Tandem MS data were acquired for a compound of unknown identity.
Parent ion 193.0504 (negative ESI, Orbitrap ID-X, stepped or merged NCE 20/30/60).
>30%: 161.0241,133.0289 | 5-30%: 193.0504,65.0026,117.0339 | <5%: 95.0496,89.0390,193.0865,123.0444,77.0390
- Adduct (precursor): [M-H]-
- What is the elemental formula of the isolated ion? C10H9O4-
- Formula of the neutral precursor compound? C10H10O4
- Rings/DBs: 6
- Putative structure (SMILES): COC(=O)C=Cc1cc(O)ccc1O
- Give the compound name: Methyl 2,5-dihydroxycinnamate
